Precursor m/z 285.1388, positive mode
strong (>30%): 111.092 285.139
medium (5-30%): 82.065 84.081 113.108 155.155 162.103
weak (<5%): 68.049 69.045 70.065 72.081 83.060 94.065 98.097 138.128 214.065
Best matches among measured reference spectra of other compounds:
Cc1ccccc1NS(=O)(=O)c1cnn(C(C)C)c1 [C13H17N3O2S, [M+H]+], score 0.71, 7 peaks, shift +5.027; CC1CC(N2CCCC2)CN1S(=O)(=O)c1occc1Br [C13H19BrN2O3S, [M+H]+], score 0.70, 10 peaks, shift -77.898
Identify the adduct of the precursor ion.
[M+H]+
Formulas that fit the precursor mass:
C7H15F3N8O (-2.0 ppm), C12H20N4O2S (+2.9 ppm), C7H21ClN8S (+5.9 ppm), C15H22FO2P (-9.2 ppm), C16H22ClFO (-9.8 ppm); 26 CHNOPSFCl formulas within 10 ppm
Give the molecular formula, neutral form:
C12H20N4O2S
Exercise: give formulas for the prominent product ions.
155.155 C9H19N2+, 113.108 C6H13N2+, 111.092 C6H11N2+, 84.081 C5H10N+, 82.065 C5H8N+
Anyone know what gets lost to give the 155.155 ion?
C3H2N2O2S
Are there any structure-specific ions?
70.065 = pyrrolinium (proline/pyrrolidine immonium)
RDB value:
5
Structure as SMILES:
CC1CC(N2CCCC2)CN1S(=O)(=O)c1ncc[nH]1
MS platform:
Bruker timsTOF Pro 2
Which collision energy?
20/40/60 eV combined
CCS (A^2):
157.5
